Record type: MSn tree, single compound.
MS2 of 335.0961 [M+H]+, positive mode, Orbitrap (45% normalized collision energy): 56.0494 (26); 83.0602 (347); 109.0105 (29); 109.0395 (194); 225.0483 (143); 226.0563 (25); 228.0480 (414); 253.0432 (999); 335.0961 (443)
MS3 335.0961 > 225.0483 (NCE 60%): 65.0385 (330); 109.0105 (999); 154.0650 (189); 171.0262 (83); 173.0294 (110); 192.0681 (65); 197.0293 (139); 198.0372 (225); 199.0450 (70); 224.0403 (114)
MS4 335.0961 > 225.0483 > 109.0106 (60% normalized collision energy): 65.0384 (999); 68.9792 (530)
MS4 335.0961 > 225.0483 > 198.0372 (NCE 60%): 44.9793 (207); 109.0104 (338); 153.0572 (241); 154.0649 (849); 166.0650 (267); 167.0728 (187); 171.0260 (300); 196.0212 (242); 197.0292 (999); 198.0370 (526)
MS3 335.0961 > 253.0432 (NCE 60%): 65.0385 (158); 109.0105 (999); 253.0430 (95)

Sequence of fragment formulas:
C18H15N4OS+ -(C5H6N2O)-> C13H9N2S+ -(CHN)-> C12H8NS+
C18H15N4OS+ -(C4H6N2)-> C14H9N2OS+
1. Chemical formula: C18H14N4OS
2. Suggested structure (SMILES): c1cccc2nc(-c3ccc(NC(=O)c4ccnn4C)cc3)sc12
